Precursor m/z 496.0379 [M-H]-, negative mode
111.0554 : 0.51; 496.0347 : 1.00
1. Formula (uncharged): C19H20IN3O5
2. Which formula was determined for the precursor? C19H19IN3O5-
3. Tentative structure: C(C)OC(=O)N1CCN(C(=O)c2cc(I)ccc2NC(=O)c2ccco2)CC1
4. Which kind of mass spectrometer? Orbitrap ID-X
5. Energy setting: NCE 20
